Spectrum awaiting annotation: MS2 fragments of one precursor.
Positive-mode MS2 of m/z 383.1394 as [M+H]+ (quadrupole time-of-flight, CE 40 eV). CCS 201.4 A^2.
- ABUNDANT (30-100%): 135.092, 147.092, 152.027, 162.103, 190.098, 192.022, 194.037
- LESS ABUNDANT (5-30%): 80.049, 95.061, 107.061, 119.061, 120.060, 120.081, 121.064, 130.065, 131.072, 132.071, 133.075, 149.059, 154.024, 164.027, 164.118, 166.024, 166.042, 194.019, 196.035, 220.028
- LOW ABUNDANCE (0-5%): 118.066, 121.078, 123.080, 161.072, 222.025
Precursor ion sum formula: C19H20ClN6O+
Neutral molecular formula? C19H19ClN6O
2D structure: C(=O)(c1nnn(-c2cccc(Cl)c2)c1C)N1CCc2c(ncn2C2CC2)C1
